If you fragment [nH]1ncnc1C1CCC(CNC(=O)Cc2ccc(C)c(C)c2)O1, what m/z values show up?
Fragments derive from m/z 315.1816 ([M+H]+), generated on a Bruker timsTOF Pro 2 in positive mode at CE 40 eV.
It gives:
5-30%: 91.055 [C7H7+], 96.057 [C4H6N3+], 98.036 [C3H4N3O+], 108.057 [C5H6N3+], 110.072 [C5H8N3+], 122.072 [C6H8N3+], 124.088 [C6H10N3+], 151.099 [C7H11N4+]
>30%: 119.087 [C9H11+], 134.072 [C7H8N3+], 152.083 [C7H10N3O+], 169.109 [C7H13N4O+]
